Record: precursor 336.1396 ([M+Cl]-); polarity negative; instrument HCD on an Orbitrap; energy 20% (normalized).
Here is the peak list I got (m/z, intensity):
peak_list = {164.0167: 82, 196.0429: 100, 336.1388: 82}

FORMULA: C15H27NO3S
FRAGMENTS: 196.0429 C9H10NO2S-
RDBE: 3
SMILES: CCCCC1CCC(C(=O)NC2CCS(=O)(=O)C2)CC1
NAME: 4-butyl-N-(1,1-dioxidotetrahydro-3-thienyl)cyclohexanecarboxamide
